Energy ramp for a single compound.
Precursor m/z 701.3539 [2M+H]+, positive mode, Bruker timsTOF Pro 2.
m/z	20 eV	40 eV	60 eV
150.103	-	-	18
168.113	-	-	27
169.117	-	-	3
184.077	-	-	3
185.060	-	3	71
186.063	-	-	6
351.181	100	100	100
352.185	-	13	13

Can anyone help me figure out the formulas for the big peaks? 351.181 C20H23N4O2+; 185.060 C12H9O2+; 150.103 C8H12N3+
Proposed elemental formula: C20H22N4O2
Structure, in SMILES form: CCc1nnc2n1CC(NC(=O)c1cc3ccccc3cc1OC)CC2
Identify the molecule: N-{3-ethyl-5H,6H,7H,8H-[1,2,4]triazolo[4,3-a]pyridin-6-yl}-3-methoxynaphthalene-2-carboxamide
